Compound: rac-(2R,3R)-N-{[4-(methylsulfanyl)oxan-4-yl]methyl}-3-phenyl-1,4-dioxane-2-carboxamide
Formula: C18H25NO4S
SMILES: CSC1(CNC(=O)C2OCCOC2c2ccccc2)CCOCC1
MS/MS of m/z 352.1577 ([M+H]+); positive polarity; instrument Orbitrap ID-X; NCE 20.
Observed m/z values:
| MZ | Int. (%) | label |
| --- | --- | --- |
| 73.0284 | 25 | C3H5O2+ |
| 97.0648 | 97 | C6H9O+ |
| 114.0914 | 7 | C6H12NO+ |
| 121.0649 | 39 | C8H9O+ |
| 145.0683 | 100 | C7H13OS+ |
| 163.0755 | 7 | C10H11O2+ |
| 165.0912 | 37 | C10H13O2+ |
| 188.0742 | 9 | C8H14NO2S+ |
| 208.0970 | 8 | C11H14NO3+ |
| 232.1336 | 5 | C14H18NO2+ |
| 274.1442 | 11 | C16H20NO3+ |
| 304.1548 | 59 | C17H22NO4+ |
